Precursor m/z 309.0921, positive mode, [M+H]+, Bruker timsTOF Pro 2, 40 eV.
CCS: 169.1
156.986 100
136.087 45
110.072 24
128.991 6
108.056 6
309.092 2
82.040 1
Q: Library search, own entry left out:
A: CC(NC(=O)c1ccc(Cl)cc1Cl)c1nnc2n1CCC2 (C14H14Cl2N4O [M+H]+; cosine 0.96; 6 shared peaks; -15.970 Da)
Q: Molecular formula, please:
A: C14H14ClFN4O
Q: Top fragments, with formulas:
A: 156.986 C7H3ClFO+, 136.087 C7H10N3+, 128.991 C6H3ClF+, 110.072 C5H8N3+, 108.056 C5H6N3+
Q: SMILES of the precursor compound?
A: CC(NC(=O)c1ccc(F)cc1Cl)c1nnc2n1CCC2
